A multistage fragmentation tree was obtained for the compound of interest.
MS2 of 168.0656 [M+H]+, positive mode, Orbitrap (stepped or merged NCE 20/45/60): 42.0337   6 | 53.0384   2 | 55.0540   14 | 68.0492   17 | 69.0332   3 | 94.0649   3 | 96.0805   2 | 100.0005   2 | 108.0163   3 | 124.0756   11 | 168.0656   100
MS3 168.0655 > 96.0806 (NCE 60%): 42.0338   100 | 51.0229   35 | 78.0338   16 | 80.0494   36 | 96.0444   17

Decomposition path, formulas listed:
C8H10NO3+ -(C2O3)-> C6H10N+
Formula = C8H9NO3
Smiles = Cc1nc(C2CC2)oc1C(=O)O
